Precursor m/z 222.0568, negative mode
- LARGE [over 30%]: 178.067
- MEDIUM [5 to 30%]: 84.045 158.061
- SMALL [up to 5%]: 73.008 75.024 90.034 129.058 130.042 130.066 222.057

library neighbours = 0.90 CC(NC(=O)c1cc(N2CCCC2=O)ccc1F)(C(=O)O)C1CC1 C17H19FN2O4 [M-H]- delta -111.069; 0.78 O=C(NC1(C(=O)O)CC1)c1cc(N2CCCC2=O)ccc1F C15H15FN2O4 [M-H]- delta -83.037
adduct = [M-H]-
neutral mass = 223.0645
candidate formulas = C9H12F3NS (-0.8 ppm), C11H10FNO3 (-1.8 ppm), C6H11ClFN5O (+2.1 ppm), C5H11FN5O2P (+2.9 ppm), C14H9NO2 (+3.4 ppm); 7 CHNOPSFCl formulas within 5 ppm
formula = C11H10FNO3
fragments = 178.067 C10H9FNO-, 158.061 C10H8NO-, 84.045 C4H6NO-
smiles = O=C(O)c1cc(N2CCCC2=O)ccc1F
name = 2-fluoro-5-(2-oxopyrrolidin-1-yl)benzoic acid
instrument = Orbitrap ID-X
collision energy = merged NCE 15/20/60
